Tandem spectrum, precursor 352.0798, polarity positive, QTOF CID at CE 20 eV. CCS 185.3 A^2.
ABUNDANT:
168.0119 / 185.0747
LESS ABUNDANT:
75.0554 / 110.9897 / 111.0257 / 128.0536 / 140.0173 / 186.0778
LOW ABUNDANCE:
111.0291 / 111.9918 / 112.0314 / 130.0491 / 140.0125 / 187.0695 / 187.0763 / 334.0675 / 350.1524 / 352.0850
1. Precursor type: [M+H]+
2. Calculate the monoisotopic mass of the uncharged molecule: 351.0711
3. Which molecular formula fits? C15H17N3O3S2
4. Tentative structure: O=C(CNC(=O)CNC(=O)c1cccs1)NCCc1cccs1
